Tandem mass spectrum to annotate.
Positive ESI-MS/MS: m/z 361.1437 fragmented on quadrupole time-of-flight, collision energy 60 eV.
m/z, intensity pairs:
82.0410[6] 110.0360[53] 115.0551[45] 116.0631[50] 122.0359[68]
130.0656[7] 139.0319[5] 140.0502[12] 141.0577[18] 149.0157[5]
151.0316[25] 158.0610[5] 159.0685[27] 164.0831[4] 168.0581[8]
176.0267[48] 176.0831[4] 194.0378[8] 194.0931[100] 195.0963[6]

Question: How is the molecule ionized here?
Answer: [M+H]+
Question: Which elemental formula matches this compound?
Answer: C18H21ClN4O2
Question: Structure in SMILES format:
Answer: O=C(Nc1ccnn1CC1CCOC1)N1CCc2c(Cl)cccc2C1
